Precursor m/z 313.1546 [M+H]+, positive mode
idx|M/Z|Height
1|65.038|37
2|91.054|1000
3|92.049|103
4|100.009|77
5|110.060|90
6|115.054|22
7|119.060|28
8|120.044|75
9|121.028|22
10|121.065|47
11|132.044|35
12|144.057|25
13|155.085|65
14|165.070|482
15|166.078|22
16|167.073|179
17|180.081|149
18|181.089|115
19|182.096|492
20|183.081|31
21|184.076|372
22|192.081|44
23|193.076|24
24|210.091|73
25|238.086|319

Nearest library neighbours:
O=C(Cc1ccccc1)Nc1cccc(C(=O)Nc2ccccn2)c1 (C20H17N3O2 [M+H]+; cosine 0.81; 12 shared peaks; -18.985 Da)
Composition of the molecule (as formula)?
C18H20N2O3
Report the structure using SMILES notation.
COCCNC(=O)c1cccc(NC(=O)Cc2ccccc2)c1
MS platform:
Orbitrap ID-X
Energy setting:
60% (normalized)
